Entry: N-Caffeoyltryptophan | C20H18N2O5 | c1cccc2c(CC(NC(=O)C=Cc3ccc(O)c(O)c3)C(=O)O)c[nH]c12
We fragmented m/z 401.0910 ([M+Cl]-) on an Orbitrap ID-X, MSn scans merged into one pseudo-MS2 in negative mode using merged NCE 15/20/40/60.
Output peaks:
S >30%: [135.0450; 161.0242; 229.0615; 365.1137]
M 5-30%: [89.0397; 100.0039; 116.0506; 132.0217; 133.0295; 134.0375; 142.0661; 186.0559; 203.0823]
W <5%: [41.9984; 107.0504; 130.0661]
